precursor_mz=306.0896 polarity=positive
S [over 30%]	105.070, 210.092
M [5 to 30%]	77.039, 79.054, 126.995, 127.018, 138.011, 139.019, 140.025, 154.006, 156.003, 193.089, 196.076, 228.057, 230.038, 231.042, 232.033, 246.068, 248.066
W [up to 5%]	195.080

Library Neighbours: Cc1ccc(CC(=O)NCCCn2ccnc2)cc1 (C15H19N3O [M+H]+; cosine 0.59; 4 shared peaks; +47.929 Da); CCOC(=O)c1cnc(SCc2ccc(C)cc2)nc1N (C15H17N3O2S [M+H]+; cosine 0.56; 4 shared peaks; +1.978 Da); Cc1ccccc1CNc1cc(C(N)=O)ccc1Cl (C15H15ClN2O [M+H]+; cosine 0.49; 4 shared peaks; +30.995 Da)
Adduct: [M+H]+
Candidate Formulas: C16H16ClNO3 (+1.5 ppm), C10H16F4NO3P (+6.3 ppm), C9H21ClFN3OS2 (+8.1 ppm); 55 CHNOPSFCl formulas within 10 ppm
Formula: C16H16ClNO3
Fragments: 210.092 C14H12NO+; 196.076 C13H10NO+; 154.006 C7H5ClNO+
Smiles: COCC(=O)Nc1cc(Cl)ccc1Oc1cccc(C)c1
Instrument: Bruker timsTOF Pro 2
Collision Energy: 40 eV
Ccs: 172.0
